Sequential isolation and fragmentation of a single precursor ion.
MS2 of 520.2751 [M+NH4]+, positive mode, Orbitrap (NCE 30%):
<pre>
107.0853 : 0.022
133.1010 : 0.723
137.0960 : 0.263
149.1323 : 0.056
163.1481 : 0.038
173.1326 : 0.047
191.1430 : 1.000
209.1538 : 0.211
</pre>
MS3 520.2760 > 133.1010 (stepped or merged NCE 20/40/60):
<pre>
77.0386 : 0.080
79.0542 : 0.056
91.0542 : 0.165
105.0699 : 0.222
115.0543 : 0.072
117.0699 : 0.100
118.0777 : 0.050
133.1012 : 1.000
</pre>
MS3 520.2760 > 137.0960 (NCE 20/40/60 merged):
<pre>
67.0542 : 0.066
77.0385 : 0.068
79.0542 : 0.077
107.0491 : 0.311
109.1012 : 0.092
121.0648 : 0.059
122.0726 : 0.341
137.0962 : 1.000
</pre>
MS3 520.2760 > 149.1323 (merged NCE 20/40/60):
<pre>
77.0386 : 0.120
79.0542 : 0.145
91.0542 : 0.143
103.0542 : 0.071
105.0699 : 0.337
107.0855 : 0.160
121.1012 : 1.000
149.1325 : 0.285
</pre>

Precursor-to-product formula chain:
C24H42NO11+ -(C14H29NO11)-> C10H13+
C24H42NO11+ -(C15H29NO10)-> C9H13O+
C24H42NO11+ -(C13H25NO11)-> C11H17+
Determine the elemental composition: C24H38O11
Library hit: Salvionoside B
SMILES: CC1=CC(=O)CC(C)(C)C1C=CC(C)OC1OC(CO)C(O)C(O)C1OC1OCC(O)(CO)C1O
Reported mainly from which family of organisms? Fabaceae
